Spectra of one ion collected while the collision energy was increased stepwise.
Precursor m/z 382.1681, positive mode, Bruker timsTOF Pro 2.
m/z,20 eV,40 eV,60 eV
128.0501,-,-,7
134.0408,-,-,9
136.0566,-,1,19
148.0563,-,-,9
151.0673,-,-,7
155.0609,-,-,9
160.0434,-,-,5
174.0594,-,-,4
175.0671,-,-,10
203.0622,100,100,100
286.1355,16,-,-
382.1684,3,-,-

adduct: [M+H]+
fragments: 286.1355 C16H17FN3O+, 203.0622 C11H8FN2O+
formula: C20H20FN5O2
smiles: Cc1c(C(=O)N2CCC(Oc3cnccn3)CC2)cnn1-c1ccccc1F
